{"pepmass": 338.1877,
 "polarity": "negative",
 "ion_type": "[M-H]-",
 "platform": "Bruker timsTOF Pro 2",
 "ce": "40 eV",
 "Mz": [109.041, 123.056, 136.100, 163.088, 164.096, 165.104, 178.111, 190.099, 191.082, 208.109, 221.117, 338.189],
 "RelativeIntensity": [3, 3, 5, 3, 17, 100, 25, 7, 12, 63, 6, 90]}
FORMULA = C20H25N3O2
NAME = 2-tert-butyl-6-methyl-5-(2,3,4,5-tetrahydro-1H-3-benzazepine-3-carbonyl)-3,4-dihydropyrimidin-4-one
SMILES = Cc1nc(C(C)(C)C)[nH]c(=O)c1C(=O)N1CCc2ccccc2CC1
